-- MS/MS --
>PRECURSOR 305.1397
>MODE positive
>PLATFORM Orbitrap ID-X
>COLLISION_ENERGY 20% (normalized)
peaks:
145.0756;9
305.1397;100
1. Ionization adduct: [M+H]+
2. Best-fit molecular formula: C18H16N4O
3. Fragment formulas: 145.0756 C9H9N2+
4. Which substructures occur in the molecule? amide; benzene ring; indole; imidazole
5. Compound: N-[(1-METHYL-1H-1,3-BENZODIAZOL-5-YL)METHYL]-1H-INDOLE-6-CARBOXAMIDE
6. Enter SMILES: Cn1cnc2cc(CNC(=O)c3ccc4cc[nH]c4c3)ccc21
